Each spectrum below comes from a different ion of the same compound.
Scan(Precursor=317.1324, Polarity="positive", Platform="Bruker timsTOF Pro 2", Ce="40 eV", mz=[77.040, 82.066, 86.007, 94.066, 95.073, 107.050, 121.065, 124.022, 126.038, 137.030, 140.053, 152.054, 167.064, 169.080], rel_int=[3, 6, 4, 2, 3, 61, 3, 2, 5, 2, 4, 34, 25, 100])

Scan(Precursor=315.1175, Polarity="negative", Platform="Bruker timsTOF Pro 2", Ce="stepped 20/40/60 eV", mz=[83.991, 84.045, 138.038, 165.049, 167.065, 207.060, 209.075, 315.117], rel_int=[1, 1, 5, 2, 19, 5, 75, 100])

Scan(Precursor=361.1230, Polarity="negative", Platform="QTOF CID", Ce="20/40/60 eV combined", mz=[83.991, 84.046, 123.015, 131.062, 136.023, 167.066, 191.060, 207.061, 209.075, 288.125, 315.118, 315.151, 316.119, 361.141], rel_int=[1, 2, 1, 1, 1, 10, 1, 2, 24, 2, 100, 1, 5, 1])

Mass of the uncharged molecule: 316.1251 from 317.1324 as [M+H]+; 316.1248 from 315.1175 as [M-H]-; 316.1248 from 361.1230 as [M+HCOO]-.
- So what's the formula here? C17H20N2O2S
- Which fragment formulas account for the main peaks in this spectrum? from the [M+H]+ precursor, 169.080 C8H13N2S+, 167.064 C8H11N2S+, 152.054 C8H10NS+, 107.050 C7H7O+, 82.066 C5H8N+
- Annotation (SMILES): O=C(CCc1ccc(O)cc1)N1CCC(c2nccs2)CC1
